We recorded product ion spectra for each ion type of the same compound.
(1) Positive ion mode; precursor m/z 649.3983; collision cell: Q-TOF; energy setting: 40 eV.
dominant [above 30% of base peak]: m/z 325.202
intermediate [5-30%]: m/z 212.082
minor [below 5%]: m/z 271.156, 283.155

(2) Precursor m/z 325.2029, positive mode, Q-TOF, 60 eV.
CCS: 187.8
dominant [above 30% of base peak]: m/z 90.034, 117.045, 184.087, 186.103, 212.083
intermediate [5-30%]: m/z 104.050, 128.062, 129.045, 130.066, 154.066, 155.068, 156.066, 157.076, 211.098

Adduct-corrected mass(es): 324.1955 from 649.3983 as [2M+H]+, 324.1956 from 325.2029 as [M+H]+.
What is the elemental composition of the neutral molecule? C19H24N4O. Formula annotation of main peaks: from the [2M+H]+ precursor, 325.202 C19H25N4O+; 283.155 C16H19N4O+; 212.082 C12H10N3O+. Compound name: N-cyclobutyl-4-(3-cyclopropyl-1H-1,2,4-triazol-5-yl)-N-(propan-2-yl)benzamide. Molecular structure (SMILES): C1(N(C(=O)c2ccc(-c3nc(C4CC4)n[nH]3)cc2)C(C)C)CCC1.
